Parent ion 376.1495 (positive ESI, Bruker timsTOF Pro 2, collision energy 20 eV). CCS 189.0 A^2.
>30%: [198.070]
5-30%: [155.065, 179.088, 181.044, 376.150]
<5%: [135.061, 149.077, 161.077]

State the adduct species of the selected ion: [M+H]+
Formulas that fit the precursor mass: C14H25F4N3S2 (-1.0 ppm), C19H22FN3O2S (+1.5 ppm), C16H23F2N3O3S (-1.6 ppm), C14H17F4N7O (-2.3 ppm), C13H24F3N3O4S (-4.6 ppm); 97 CHNOPSFCl formulas within 10 ppm
Best-fit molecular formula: C19H22FN3O2S
Single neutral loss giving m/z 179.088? C8H11N3OS
List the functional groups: urea, benzene ring, thiazole, aryl fluoride
Output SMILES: O=C(Nc1nc2c(s1)CCCC2)NC1(c2cccc(F)c2)CCOCC1
